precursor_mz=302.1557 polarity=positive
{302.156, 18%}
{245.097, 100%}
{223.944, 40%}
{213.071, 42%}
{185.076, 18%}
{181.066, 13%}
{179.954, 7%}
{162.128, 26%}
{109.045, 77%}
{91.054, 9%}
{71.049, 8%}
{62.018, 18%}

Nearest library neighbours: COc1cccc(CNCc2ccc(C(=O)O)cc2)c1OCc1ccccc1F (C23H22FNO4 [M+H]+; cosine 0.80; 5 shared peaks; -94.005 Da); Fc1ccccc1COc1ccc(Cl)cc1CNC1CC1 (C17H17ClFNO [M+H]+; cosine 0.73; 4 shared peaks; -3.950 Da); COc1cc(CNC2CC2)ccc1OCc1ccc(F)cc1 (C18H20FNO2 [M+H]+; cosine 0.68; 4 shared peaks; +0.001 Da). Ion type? [M+H]+. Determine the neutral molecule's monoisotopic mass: 301.1478. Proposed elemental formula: C18H20FNO2. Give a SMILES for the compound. COc1cccc(CNC2CC2)c1OCc1ccccc1F. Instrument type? Orbitrap ID-X. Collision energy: NCE 20%.
